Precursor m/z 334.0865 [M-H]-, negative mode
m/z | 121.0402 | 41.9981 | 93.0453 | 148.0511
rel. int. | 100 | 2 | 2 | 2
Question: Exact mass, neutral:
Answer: 335.0940
Question: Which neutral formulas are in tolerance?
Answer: C15H17N3O4S (-0.6 ppm), C7H17Cl2F2N9 (-4.3 ppm), C21H12F3N (+4.8 ppm); 40 CHNOPSFCl formulas within 5 ppm
Question: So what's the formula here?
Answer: C15H17N3O4S
Question: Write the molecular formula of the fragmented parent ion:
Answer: C15H16N3O4S-
Question: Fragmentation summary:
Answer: 121.0402 C6H5N2O-
Question: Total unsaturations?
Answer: 9
Question: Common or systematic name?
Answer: 6-(2-methoxy-5-methylbenzenesulfonyl)-3H,4H,5H,6H,7H,8H-pyrido[4,3-d]pyrimidin-4-one
Question: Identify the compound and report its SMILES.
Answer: COc1ccc(C)cc1S(=O)(=O)N1CCc2nc[nH]c(=O)c2C1
Question: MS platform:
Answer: Orbitrap ID-X
Question: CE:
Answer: NCE 60%
